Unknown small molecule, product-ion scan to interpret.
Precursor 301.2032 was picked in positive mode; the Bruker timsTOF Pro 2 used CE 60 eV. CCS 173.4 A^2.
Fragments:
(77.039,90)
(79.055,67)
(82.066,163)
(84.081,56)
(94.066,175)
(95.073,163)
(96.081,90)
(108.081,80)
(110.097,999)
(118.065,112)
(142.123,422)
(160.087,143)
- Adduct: [M+H]+
- State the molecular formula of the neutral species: C17H24N4O
- Compound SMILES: COCC1CCCN(Cc2nnc(-c3ccccc3)n2C)C1
- Which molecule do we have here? 3-(methoxymethyl)-1-[(4-methyl-5-phenyl-4H-1,2,4-triazol-3-yl)methyl]piperidine
